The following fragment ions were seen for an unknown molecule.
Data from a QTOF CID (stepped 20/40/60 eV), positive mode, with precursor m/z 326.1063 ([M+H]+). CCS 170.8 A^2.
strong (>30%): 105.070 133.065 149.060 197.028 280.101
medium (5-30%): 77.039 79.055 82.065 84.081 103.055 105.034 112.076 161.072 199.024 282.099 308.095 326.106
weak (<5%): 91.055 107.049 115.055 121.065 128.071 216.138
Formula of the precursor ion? C15H20NO5S+. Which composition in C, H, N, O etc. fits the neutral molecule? C15H19NO5S. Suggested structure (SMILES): CC1(C(=O)O)CCN(S(=O)(=O)c2ccc3c(c2)CCCO3)C1.
